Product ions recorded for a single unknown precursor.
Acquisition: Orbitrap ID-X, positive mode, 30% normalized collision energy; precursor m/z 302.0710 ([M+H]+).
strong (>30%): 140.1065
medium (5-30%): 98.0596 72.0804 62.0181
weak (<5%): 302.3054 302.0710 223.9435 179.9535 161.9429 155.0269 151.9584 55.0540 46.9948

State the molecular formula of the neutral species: C14H17Cl2NO2. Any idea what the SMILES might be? O=C(CCCOc1ccc(Cl)cc1Cl)N1CCCC1. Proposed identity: 2,4-dichlorophenyl 4-oxo-4-(1-pyrrolidinyl)butyl ether.
